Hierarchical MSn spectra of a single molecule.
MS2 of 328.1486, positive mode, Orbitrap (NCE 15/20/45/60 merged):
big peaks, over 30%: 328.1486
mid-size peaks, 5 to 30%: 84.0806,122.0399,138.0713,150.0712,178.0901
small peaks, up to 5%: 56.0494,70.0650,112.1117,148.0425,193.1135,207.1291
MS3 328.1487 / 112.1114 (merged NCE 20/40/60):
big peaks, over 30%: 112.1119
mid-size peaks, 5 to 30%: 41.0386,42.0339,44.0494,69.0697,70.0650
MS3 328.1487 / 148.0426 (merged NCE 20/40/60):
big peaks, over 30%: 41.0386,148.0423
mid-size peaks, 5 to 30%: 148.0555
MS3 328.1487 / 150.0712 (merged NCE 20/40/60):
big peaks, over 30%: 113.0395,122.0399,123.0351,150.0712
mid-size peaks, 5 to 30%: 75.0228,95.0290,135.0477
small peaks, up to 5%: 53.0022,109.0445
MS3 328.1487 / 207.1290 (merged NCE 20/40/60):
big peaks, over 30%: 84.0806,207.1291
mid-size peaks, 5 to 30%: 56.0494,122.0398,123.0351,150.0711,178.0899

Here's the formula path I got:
C15H23FN3O2S+, minus C10H13FN2 gives C5H10NO2S+
C15H23FN3O2S+, minus C6H14N2O2S gives C9H9FN+
C15H23FN3O2S+, minus C3H7NO2S gives C12H16FN2+
Q: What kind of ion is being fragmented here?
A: [M+H]+
Q: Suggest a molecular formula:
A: C15H22FN3O2S
Q: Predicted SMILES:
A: O=S(=O)(NCCN1CCN(c2ccc(F)cc2)CC1)C1CC1
